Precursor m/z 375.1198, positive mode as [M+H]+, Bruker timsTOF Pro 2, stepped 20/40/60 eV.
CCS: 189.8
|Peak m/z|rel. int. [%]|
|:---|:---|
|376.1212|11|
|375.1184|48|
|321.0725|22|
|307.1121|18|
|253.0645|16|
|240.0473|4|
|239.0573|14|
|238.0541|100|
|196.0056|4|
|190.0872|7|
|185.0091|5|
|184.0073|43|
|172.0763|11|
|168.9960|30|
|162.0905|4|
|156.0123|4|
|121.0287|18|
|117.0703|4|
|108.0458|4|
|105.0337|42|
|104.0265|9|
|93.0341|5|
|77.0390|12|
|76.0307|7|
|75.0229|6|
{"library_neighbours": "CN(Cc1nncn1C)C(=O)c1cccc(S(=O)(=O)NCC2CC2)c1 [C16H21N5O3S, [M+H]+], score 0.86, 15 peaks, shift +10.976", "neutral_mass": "374.1112", "formula": "C16H20F2N2O4S", "smiles": "O=C(c1cccc(S(=O)(=O)NCC2CC2)c1)N1CCC(OC(F)F)C1"}
